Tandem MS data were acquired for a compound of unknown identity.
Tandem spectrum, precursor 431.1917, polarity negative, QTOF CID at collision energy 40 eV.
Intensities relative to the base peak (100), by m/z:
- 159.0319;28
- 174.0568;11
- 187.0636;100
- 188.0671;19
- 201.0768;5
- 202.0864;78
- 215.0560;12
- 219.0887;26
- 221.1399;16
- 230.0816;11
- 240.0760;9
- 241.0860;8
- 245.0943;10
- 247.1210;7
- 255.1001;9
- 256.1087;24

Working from [M+HCOO]-: M = 431.1917 - 44.9982 = 386.1935 Da.
76 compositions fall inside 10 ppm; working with C20H26N4O4 (-4.9 ppm; RDBE 10).
What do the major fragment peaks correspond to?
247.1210 C12H15N4O2-, loss of C9H12O4
245.0943 C13H13N2O3-, loss of C8H14N2O3
230.0816 C13H12NO3-, loss of C8H15N3O3
219.0887 C10H11N4O2-, loss of C11H16O4
202.0864 C12H12NO2-, loss of C9H15N3O4
187.0636 C9H7N4O-, loss of C12H20O5
174.0568 C10H8NO2-, loss of C11H19N3O4
Record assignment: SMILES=c1(OC)cc(OC)ccc1C(=O)N1CCCC1C(=O)NCc1cc(C)nn1C; formula=C20H26N4O4
